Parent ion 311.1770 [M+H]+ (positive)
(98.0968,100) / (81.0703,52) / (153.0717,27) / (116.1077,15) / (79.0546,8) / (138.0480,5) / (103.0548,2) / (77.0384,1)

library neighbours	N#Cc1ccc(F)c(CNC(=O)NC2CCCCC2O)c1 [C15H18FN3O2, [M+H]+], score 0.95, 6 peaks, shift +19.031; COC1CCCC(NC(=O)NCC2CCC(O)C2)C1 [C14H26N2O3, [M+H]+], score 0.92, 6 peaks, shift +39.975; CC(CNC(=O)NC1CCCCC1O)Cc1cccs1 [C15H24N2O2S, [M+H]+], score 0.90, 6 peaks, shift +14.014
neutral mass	310.1693
formula	C16H23FN2O3
precursor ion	C16H24FN2O3+
smiles	c1(CCNC(=O)NC2CCCCC2O)ccc(F)c(OC)c1
instrument	Bruker timsTOF Pro 2
collision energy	40 eV
ccs	165.1
